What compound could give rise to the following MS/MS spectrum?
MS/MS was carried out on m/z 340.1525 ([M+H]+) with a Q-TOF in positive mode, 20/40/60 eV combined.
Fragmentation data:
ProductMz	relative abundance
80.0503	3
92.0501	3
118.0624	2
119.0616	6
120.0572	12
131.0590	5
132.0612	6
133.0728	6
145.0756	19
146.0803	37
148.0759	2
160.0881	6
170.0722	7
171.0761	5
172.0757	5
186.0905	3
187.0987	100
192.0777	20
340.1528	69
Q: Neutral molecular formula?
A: C16H17N7O2
Q: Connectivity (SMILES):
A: Cc1cc2c(N3CC(Nc4ncc([N+](=O)[O-])cc4C)C3)nccn2n1
